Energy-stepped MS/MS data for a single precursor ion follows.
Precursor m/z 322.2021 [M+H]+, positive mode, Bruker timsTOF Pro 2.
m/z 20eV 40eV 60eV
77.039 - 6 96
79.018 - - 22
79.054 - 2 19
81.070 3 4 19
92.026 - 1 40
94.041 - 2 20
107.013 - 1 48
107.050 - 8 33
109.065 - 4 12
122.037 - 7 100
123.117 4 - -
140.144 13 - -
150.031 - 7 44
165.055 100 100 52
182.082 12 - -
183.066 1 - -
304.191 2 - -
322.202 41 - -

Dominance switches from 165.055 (C9H9O3+) to 122.037 (C7H6O2+) across the collision energy range.
1. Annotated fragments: 182.082 C9H12NO3+, 165.055 C9H9O3+, 150.031 C8H6O3+, 140.144 C9H18N+, 122.037 C7H6O2+, 109.065 C7H9O+, 107.050 C7H7O+, 94.041 C6H6O+
2. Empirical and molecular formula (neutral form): C18H27NO4
3. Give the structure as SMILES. COc1ccc(OC)c(C(=O)NC(CCO)C2CCCCC2)c1
